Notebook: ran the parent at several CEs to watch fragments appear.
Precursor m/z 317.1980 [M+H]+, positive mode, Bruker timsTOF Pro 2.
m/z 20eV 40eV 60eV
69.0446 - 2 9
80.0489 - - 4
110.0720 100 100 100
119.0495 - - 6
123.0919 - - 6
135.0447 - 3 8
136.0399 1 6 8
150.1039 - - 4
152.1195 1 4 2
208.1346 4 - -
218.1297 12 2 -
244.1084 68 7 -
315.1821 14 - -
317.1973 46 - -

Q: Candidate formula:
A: C17H24N4O2
Q: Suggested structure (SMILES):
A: Cc1ccc(OCc2nnc(C)n2C)c(C(=O)NCC(C)C)c1
